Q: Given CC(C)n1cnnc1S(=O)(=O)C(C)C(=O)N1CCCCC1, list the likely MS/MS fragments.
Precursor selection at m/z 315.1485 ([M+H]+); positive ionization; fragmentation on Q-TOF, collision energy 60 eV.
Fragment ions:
70.0405 (16.8) [C2H4N3+]
84.0813 (76.8) [C5H10N+]
86.0968 (23.4) [C5H12N+]
112.1131 (100.0) [C7H14N+]
118.9803 (4.4) [C3H3O3S+]
140.1081 (4.6) [C8H14NO+]
